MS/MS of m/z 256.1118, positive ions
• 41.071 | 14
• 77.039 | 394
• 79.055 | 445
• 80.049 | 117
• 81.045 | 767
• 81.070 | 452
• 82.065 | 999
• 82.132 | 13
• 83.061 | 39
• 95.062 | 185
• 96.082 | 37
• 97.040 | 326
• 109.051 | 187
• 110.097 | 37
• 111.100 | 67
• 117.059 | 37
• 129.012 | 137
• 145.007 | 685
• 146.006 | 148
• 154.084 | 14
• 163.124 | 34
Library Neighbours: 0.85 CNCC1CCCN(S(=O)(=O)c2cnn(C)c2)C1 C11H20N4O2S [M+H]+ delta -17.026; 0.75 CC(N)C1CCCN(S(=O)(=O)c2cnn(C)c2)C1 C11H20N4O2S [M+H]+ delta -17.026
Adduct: [M+H-CH3OH]+
Formula: C12H21N3O3S
Fragments: 145.007 C4H5N2O2S+; 129.012 C4H5N2OS+; 83.061 C4H7N2+; 82.065 C5H8N+; 81.070 C6H9+; 81.045 C4H5N2+; 79.055 C6H7+; 77.039 C6H5+
Smiles: COC1CCC(N(C)S(=O)(=O)c2cnn(C)c2)CC1
Instrument: Bruker timsTOF Pro 2
Collision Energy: 60 eV
Ccs: 175.6
